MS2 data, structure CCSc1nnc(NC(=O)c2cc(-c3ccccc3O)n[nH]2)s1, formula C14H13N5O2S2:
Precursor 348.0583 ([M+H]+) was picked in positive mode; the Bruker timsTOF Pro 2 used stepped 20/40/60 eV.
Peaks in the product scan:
```
[77.039,48] C6H5+
[103.054,73]
[104.050,65]
[131.050,63]
[132.045,104]
[162.015,63] C4H8N3S2+
[187.051,999] C10H7N2O2+
[320.025,22] C12H10N5O2S2+
[348.059,614] C14H14N5O2S2+
```
CCS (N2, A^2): 182.2
